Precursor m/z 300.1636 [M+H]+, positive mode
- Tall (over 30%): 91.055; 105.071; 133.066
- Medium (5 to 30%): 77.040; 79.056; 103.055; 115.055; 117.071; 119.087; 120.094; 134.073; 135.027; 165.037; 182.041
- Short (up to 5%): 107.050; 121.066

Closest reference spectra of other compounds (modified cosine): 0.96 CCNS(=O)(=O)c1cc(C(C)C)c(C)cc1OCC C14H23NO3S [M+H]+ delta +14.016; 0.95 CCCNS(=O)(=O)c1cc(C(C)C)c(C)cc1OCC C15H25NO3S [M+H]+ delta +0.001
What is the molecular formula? C15H25NO3S
Which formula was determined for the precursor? C15H26NO3S+
Which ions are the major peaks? 133.066 C9H9O+; 105.071 C8H9+; 91.055 C7H7+
Functional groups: sulfonamide; benzene ring
SMILES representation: CCOc1cc(C)c(C(C)C)cc1S(=O)(=O)NC(C)C
MS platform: Bruker timsTOF Pro 2
CE: 60 eV
Collision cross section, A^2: 171.6
